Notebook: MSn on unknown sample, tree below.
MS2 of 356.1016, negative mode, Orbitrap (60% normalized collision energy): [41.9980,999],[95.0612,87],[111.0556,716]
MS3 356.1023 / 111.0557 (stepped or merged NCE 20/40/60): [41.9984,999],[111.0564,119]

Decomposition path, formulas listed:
C15H19ClN3O5-, minus C10H12ClNO4 gives C5H7N2O-
Q: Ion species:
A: [M+HCOO]-
Q: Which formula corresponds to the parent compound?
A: C14H18ClN3O3
Q: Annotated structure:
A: C1CN(C(=O)OCC)CCN1C(=O)Nc1cccc(Cl)c1
Q: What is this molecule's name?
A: ethyl 4-[(3-chlorophenyl)carbamoyl]piperazine-1-carboxylate
